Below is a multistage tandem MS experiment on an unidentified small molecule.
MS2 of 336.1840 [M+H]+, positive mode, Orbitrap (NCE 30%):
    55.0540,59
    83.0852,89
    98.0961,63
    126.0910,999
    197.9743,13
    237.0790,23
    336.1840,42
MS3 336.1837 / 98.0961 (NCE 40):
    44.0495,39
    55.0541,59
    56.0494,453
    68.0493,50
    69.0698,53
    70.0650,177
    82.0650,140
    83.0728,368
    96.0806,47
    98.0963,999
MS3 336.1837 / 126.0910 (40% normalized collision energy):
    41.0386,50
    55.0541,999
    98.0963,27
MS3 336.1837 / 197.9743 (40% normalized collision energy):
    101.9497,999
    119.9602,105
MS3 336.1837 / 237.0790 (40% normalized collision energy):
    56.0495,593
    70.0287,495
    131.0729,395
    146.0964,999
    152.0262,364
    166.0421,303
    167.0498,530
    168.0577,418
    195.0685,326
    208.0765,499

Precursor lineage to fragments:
C18H27ClN3O+, minus C12H15ClN2O gives C6H12N+
C18H27ClN3O+, minus C11H15ClN2 gives C7H12NO+
C18H27ClN3O+, minus C6H13N gives C12H14ClN2O+
1. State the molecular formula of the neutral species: C18H26ClN3O
2. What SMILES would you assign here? Cc1ccc(N2CCN(C(=O)N3CCCCCC3)CC2)cc1Cl
